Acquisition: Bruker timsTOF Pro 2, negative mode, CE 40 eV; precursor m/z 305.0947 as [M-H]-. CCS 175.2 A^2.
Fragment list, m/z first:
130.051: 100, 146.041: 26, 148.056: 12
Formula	C15H15FN2O4
Name	3-[2-(6-fluoro-1H-indol-3-yl)acetamido]oxolane-3-carboxylic acid
Smiles	O=C(Cc1c[nH]c2cc(F)ccc12)NC1(C(=O)O)CCOC1
